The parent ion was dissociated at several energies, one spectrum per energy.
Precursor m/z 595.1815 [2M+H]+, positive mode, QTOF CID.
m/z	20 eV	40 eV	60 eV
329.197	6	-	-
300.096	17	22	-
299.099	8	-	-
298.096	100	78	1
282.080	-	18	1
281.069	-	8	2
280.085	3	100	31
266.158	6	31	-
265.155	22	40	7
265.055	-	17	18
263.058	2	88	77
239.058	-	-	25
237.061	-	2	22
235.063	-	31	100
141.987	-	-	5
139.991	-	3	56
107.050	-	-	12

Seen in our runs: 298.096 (C13H17ClN3O3+) tops the low-energy scan, 235.063 (C12H12ClN2O+) tops the high-energy scan.
FRAGMENTS	298.096 C13H17ClN3O3+, 280.085 C13H15ClN3O2+, 263.058 C13H12ClN2O2+, 235.063 C12H12ClN2O+, 139.991 C6H3ClNO+, 107.050 C7H7O+
FORMULA	C13H16ClN3O3
SMILES	NC(=O)CC1(O)CCCN(C(=O)c2ccncc2Cl)C1
